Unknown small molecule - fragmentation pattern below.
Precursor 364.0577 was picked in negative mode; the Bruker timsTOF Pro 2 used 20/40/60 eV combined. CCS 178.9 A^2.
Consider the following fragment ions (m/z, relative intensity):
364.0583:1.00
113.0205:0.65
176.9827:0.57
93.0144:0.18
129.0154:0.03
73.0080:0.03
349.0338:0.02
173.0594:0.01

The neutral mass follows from [M-H]- as 364.0577 + 1.0073 = 365.0650 Da.
136 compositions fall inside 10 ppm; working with C16H13F2N3O3S (+1.1 ppm; RDBE 11).
With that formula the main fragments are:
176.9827 C6H3F2O2S-, loss of C10H9N3O
113.0205 C6H3F2-, loss of C10H9N3O3S
93.0144 C6H2F-, loss of C10H10FN3O3S
These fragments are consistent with 3,5-difluoro-N-[3-(2-methoxyphenyl)-1H-pyrazol-5-yl]benzene-1-sulfonamide, C16H13F2N3O3S (COc1ccccc1-c1cc(NS(=O)(=O)c2cc(F)cc(F)c2)[nH]n1).
